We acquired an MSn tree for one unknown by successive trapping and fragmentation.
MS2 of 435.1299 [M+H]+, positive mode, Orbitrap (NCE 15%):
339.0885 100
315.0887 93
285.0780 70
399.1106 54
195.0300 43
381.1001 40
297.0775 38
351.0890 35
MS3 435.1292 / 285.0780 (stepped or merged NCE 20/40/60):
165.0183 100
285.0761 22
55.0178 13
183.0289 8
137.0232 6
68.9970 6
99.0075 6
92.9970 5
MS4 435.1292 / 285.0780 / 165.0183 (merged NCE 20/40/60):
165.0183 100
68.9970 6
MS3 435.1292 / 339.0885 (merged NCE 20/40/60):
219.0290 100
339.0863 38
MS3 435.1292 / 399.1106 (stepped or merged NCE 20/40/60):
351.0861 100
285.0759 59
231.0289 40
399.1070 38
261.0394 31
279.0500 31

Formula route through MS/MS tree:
C21H23O10+, minus C5H10O5 gives C16H13O5+, minus C8H8O gives C8H5O4+
C21H23O10+, minus C2H8O4 gives C19H15O6+
C21H23O10+, minus H4O2 gives C21H19O8+
Question: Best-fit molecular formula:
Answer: C21H22O10
Question: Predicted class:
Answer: Flavonoid glycosides
Question: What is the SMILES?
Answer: O=C1CC(c2ccc(O)cc2)Oc2cc(O)c(C3OC(CO)C(O)C(O)C3O)c(O)c21
Question: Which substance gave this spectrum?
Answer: Naringenin-6-C-glucoside
